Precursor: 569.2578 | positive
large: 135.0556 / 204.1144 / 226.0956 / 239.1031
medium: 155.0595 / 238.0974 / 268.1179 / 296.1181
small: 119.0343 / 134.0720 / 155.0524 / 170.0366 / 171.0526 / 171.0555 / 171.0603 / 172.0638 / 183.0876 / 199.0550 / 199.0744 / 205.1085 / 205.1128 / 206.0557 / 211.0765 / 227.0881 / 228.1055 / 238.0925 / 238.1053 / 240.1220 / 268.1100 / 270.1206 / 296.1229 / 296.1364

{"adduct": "[2M+Na]+", "formula": "C12H15N7O", "smiles": "O=C(c1cc2n(n1)CCC2)N1CCCC1c1nnn[nH]1", "instrument": "Bruker timsTOF Pro 2", "collision_energy": "60 eV", "ccs": "231.6"}
